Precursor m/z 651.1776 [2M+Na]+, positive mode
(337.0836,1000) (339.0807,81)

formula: C13H18N2O5S
rdbe: 6
instrument: Bruker timsTOF Pro 2
collision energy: 20 eV
ccs: 245.3
